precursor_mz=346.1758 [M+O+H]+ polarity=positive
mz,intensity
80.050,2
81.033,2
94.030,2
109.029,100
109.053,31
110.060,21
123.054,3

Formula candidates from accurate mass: C18H23N3O3 (-1.0 ppm), C13H24ClN7O (+1.6 ppm), C12H24N7O2P (+2.1 ppm), C16H28NO4P (-6.0 ppm); 35 CHNOPSFCl formulas within 10 ppm. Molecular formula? C18H23N3O3. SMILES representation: Cc1ccoc1C(=O)N1CCC(Oc2ccnc(CN(C)C)c2)C1. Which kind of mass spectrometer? Bruker timsTOF Pro 2. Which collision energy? 60 eV. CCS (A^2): 175.1.
